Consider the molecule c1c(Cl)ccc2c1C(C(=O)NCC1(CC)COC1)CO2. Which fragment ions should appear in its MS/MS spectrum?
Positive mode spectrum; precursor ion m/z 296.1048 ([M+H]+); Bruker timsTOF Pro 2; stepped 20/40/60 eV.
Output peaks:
89.0386 (10, C7H5+), 98.0968 (10, C6H12N+), 125.0155 (100, C7H6Cl+), 153.0106 (60, C8H6ClO+), 210.0322 (5, C10H9ClNO2+), 296.1051 (98, C15H19ClNO3+)
Ion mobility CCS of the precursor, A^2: 166.2
